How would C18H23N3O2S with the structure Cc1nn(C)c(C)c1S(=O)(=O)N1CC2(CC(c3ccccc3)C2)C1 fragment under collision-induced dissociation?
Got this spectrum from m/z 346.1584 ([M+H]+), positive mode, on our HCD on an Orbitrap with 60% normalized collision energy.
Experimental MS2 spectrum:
(56.049) 42, (68.049) 4, (70.995) 5, (91.054) 18, (98.097) 7, (109.076) 16, (110.084) 100, (111.091) 16, (112.022) 21, (115.054) 4,
(125.071) 13, (128.062) 10, (129.070) 9, (140.017) 48, (173.038) 19, (174.046) 3, (175.054) 6, (202.065) 53, (242.096) 4
